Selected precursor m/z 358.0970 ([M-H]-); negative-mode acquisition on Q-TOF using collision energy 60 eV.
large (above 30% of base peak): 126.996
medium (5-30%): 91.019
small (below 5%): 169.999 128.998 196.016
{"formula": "C18H18ClN3O3", "groups": "amide; phenol; benzene ring; pyridine; piperidine; aryl chloride", "smiles": "c1cc(Cl)cc(C(=O)NC2CCN(C(=O)c3ccncc3)CC2)c1O"}
